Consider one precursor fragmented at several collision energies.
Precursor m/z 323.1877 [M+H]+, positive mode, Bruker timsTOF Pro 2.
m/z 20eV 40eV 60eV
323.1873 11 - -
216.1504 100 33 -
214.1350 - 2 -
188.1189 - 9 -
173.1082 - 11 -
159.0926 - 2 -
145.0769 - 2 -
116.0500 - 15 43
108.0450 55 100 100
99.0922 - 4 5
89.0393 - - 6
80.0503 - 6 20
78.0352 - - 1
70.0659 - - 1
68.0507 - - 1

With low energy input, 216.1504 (C13H18N3+) is the prominent product ion; with high energy input, 108.0450 (C6H6NO+) is.
Fragments	216.1504 C13H18N3+; 173.1082 C11H13N2+; 116.0500 C8H6N+; 108.0450 C6H6NO+; 80.0503 C5H6N+
Formula	C19H22N4O
Smiles	Cc1c[nH]cc1C(=O)N1CCCN(Cc2ccc(C#N)cc2)CC1
